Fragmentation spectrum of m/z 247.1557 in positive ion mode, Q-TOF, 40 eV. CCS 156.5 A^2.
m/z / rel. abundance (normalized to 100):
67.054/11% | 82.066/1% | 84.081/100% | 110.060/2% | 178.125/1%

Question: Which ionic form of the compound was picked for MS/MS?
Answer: [M+H]+
Question: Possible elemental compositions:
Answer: C13H18N4O (+1.5 ppm), C11H23N2O2P (-5.2 ppm), C12H23ClN2O (-6.0 ppm), C8H18F4N4 (+6.8 ppm), C12H22O5 (+6.9 ppm); 7 CHNOPSFCl formulas within 10 ppm
Question: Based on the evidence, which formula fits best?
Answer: C13H18N4O
Question: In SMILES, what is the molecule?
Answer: O=C(C1CC=CC1)N1CCCC(n2cncn2)C1
